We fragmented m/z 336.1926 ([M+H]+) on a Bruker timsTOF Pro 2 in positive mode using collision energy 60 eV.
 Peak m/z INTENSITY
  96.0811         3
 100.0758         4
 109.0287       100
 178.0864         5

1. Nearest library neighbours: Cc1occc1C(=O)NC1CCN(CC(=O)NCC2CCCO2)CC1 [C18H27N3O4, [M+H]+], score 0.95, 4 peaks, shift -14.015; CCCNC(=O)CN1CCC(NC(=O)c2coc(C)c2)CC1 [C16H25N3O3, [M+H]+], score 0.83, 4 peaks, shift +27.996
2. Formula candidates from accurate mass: C14H26FN3O5 (-1.0 ppm), C17H25N3O4 (+2.4 ppm), C10H22FN9O3 (+7.0 ppm), C13H27FN5O2P (-9.9 ppm); 28 CHNOPSFCl formulas within 10 ppm
3. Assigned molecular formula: C17H25N3O4
4. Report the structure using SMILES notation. Cc1occc1C(=O)NC1CCN(CC(=O)N2CCOCC2)CC1
